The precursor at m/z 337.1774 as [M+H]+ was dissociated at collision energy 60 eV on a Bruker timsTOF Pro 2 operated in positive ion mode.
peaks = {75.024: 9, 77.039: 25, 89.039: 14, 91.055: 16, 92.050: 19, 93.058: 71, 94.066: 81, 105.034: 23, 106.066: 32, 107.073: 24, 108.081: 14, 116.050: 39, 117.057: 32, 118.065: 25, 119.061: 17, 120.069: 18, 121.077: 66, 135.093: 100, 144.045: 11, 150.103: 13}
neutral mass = 336.1699
fragments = 135.093 C8H11N2+; 121.077 C7H9N2+; 118.065 C8H8N+; 117.057 C8H7N+; 116.050 C8H6N+; 106.066 C7H8N+; 94.066 C6H8N+; 93.058 C6H7N+
formula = C18H20N6O
smiles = CN(Cc1ccc(N(C)C)nc1)C(=O)c1cccc(-n2ccnn2)c1
